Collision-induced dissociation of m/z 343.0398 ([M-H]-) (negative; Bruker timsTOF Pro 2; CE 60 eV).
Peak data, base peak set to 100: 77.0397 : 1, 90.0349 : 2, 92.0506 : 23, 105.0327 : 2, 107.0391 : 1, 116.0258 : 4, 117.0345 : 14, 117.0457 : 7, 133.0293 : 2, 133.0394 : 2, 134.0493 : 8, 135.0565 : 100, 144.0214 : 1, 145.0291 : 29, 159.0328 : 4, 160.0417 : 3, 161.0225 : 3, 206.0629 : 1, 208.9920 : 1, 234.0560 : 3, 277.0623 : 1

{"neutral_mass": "344.0467", "precursor_ion": "C16H11N2O5S-", "fragments": "135.0565 C7H7N2O-; 134.0493 C7H6N2O-; 117.0457 C7H5N2-; 117.0345 C8H5O-; 116.0258 C8H4O-; 92.0506 C6H6N-", "formula": "C16H12N2O5S", "rdbe": "12", "groups": "amide, aniline nitrogen, sulfonamide, benzene ring", "smiles": "NC(=O)c1cccc(NS(=O)(=O)c2ccc3oc(=O)ccc3c2)c1"}
